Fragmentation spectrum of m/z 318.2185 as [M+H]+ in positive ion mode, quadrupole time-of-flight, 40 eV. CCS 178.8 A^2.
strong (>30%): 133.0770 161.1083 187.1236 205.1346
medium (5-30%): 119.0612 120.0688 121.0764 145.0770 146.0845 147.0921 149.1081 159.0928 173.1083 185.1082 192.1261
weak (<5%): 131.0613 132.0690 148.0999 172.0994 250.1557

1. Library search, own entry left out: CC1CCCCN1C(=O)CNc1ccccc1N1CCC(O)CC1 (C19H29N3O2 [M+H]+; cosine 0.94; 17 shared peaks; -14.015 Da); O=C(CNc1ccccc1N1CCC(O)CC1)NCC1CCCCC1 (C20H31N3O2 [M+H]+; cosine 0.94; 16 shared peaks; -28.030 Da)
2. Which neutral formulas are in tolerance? C11H27N9S (+0.7 ppm), C18H27N3O2 (+2.8 ppm), C13H27F4N3O (+6.9 ppm), C15H31N3O2S (-7.8 ppm), C23H27N (-9.9 ppm); 13 CHNOPSFCl formulas within 10 ppm
3. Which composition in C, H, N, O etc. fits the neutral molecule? C18H27N3O2
4. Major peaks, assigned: 205.1346 C12H17N2O+; 187.1236 C12H15N2+; 161.1083 C10H13N2+; 133.0770 C8H9N2+; 119.0612 C7H7N2+
5. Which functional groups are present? amide; alcohol; aniline nitrogen; benzene ring; piperidine
6. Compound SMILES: CC(NC(=O)CNc1ccccc1N1CCC(O)CC1)C1CC1
